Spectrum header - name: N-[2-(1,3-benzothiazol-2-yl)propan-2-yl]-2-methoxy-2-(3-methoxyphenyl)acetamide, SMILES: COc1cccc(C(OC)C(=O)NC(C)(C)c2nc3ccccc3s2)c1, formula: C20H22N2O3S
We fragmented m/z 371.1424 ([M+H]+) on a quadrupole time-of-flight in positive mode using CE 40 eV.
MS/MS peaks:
109.0114 2
136.0227 4
136.0766 9
151.0761 4
164.0715 3
176.0534 100
254.0639 6
